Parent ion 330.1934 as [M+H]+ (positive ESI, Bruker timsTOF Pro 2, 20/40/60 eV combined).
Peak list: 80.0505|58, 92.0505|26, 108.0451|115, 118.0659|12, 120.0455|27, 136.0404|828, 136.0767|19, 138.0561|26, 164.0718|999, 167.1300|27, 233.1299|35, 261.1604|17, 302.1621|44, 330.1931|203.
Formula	C17H23N5O2
Smiles	CCOc1nc(C)ccc1C(=O)N1CCCC(Cn2cncn2)C1
